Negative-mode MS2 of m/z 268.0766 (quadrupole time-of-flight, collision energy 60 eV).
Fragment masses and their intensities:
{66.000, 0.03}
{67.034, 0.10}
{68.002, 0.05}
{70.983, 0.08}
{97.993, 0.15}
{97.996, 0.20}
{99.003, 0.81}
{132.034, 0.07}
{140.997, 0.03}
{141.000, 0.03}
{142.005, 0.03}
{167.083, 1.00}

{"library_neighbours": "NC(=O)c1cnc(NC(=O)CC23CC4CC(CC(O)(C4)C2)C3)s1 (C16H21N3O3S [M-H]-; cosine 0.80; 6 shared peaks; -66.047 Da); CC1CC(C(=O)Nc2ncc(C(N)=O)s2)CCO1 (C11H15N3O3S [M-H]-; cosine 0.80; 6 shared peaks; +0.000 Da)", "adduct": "[M-H]-", "candidate_formulas": "C11H15N3O3S (+1.7 ppm), C9H20NO4PS (-4.4 ppm), C12H8FN7 (+5.0 ppm), C10H20ClNO3S (-5.1 ppm); 26 CHNOPSFCl formulas within 10 ppm", "formula": "C11H15N3O3S", "smiles": "NC(=O)c1cnc(NC(=O)CCC2CCCO2)s1"}
